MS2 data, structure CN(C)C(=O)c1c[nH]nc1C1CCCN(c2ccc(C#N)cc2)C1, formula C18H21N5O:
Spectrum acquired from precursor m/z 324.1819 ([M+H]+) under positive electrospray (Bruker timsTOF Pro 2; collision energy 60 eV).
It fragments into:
77.040 = 244 | 79.055 = 116 | 95.061 = 115 | 102.035 = 362 | 104.050 = 226 | 106.066 = 382 | 116.050 = 122 | 118.053 = 211 | 123.056 = 116 | 129.046 = 267 | 131.061 = 1000 | 133.077 = 344 | 155.061 = 154 | 161.072 = 207 | 171.093 = 127 | 221.083 = 330.
Ion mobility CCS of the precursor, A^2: 180.3
